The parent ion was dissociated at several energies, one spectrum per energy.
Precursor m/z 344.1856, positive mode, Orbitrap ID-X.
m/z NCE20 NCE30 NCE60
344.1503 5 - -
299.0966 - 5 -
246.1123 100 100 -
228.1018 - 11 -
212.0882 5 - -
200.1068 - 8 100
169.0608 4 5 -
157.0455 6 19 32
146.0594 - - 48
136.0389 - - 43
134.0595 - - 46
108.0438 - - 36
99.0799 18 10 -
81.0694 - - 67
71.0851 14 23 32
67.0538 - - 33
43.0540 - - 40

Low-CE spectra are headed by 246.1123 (C14H16NO3+); high-CE spectra are headed by 200.1068 (C13H14NO+).
Adduct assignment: [M+H]+
Chemical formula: C20H25NO4
Which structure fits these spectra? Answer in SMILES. C12CCCCC1C(=O)N(c1ccccc1OC(=O)CCCCC)C2=O
